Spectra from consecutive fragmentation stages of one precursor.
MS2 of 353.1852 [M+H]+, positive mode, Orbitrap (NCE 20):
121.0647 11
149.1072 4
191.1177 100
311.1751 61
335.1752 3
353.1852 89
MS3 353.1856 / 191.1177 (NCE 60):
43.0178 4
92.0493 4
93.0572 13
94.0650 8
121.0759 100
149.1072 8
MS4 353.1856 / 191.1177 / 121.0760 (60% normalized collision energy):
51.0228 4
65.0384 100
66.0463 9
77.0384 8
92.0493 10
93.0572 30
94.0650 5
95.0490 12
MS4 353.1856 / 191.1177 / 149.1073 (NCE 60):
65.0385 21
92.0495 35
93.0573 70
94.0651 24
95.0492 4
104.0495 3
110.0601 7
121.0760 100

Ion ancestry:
C21H25N2O3+, minus C10H10O2 gives C11H15N2O+, minus C4H6O gives C7H9N2+
C21H25N2O3+, minus C10H10O2 gives C11H15N2O+, minus C2H2O gives C9H13N2+
FORMULA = C21H24N2O3
SMILES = COc1ccc(CCC(=O)Nc2ccc3c(c2)N(C(C)=O)CCC3)cc1
